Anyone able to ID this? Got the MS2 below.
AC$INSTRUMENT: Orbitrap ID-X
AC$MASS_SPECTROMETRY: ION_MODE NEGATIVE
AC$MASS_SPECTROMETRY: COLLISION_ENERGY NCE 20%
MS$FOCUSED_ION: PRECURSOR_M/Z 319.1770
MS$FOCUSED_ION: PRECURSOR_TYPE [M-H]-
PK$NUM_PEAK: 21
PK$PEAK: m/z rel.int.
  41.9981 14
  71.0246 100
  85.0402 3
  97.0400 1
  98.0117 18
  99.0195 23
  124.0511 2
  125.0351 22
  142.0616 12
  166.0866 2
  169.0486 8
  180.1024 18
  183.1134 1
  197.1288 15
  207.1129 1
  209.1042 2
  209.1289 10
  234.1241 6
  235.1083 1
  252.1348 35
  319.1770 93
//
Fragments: 209.1289 C11H17N2O2-; 197.1288 C10H17N2O2-; 180.1024 C10H14NO2-; 125.0351 C5H5N2O2-; 85.0402 C3H5N2O-; 71.0246 C2H3N2O-; 41.9981 CNO-
Formula: C16H24N4O3
Rdbe: 7
Groups: amide
Smiles: CC(NC(=O)C1CCCCC1)C(=O)NCc1nc(C2CC2)no1
